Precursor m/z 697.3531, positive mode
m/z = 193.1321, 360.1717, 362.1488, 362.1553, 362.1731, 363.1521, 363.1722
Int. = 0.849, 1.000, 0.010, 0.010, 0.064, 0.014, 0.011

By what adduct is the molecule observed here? [2M+Na]+
What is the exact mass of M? 337.1824
Neutral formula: C17H27N3O2S
Main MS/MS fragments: 360.1717 C17H27N3NaO2S+; 193.1321 C9H18N2NaO+
Substructures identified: amide; urea; piperidine; thiophene
Enter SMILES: CC(Cc1cccs1)NC(=O)N1CCC(CC(=O)N(C)C)CC1
Which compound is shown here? 4-[(dimethylcarbamoyl)methyl]-N-[1-(thiophen-2-yl)propan-2-yl]piperidine-1-carboxamide
Instrument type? Bruker timsTOF Pro 2
Which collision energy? 60 eV
Collision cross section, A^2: 254.1
